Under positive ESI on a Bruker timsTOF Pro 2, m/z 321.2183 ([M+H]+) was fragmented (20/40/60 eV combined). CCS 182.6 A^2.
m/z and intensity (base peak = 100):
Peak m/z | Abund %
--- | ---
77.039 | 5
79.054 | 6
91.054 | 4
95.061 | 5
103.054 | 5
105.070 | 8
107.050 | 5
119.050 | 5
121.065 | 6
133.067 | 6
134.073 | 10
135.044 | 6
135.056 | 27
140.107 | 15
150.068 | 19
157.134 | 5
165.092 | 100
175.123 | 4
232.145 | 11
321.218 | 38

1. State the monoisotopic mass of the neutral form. 320.2100
2. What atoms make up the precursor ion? C18H29N2O3+
3. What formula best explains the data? C18H28N2O3
4. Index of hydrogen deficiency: 6
5. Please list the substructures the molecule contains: amide, methoxy, tertiary amine, benzene ring, piperidine
6. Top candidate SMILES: COc1ccc(C(C)NC(=O)C2CCN(C)C(C)C2)cc1OC
7. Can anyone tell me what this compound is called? (2S,4S)-N-[1-(3,4-dimethoxyphenyl)ethyl]-1,2-dimethylpiperidine-4-carboxamide
